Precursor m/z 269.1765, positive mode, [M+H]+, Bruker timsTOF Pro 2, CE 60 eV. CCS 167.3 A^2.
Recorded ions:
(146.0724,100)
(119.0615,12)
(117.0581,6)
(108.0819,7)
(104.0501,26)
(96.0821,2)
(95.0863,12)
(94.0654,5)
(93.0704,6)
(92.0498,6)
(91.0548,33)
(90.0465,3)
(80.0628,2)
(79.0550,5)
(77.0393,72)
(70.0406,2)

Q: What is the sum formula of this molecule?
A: C16H20N4
Q: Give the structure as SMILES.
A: c1ccc(-n2cnnc2CNC2CCC23CCC3)cc1
Q: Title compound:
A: N-[(4-phenyl-4H-1,2,4-triazol-3-yl)methyl]spiro[3.3]heptan-1-amine
